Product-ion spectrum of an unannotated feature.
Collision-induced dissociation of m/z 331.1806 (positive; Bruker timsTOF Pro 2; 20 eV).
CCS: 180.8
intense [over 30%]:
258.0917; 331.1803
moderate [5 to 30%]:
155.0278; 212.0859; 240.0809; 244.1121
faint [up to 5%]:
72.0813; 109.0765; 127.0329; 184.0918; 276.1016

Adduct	[M+H]+
Neutral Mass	330.1726
Precursor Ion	C14H27N4O3S+
Fragments	258.0917 C10H16N3O3S+, 244.1121 C10H18N3O2S+, 212.0859 C9H14N3OS+
Neutral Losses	C4H11N (diethylamine) to 258.0917
Formula	C14H26N4O3S
Rdbe	4
Smiles	CCCNC(=O)Cn1nc(C)c(S(=O)(=O)N(CC)CC)c1C
